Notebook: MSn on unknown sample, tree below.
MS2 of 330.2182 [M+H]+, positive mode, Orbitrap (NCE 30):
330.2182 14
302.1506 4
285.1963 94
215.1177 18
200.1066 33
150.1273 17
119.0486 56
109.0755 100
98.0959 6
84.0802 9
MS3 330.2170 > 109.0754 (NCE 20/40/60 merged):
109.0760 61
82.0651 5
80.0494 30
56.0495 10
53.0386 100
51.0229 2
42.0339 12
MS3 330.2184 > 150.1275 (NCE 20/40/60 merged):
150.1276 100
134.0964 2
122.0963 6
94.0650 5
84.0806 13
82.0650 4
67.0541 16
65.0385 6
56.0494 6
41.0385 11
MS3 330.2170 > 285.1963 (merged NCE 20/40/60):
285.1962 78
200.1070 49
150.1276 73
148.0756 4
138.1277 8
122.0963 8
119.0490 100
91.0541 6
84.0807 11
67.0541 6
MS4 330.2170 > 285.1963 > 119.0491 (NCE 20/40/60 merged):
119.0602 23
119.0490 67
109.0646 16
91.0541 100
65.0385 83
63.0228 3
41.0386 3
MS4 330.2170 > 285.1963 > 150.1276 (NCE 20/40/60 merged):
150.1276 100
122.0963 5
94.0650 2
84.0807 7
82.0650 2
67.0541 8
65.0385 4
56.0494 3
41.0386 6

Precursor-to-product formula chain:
C19H28N3O2+ -(C13H19NO2)-> C6H9N2+
C19H28N3O2+ -(C9H12N2O2)-> C10H16N+
C19H28N3O2+ -(CH3NO)-> C18H25N2O+ -(C10H18N2)-> C8H7O+
C19H28N3O2+ -(CH3NO)-> C18H25N2O+ -(C8H9NO)-> C10H16N+
Q: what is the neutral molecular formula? C19H27N3O2. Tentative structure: NC(=O)C1(N2CCCCC2)CCN(C(=O)c2ccc(C)cc2)CC1. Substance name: 1'-(4-methylbenzoyl)-1,4'-bipiperidine-4'-carboxamide.
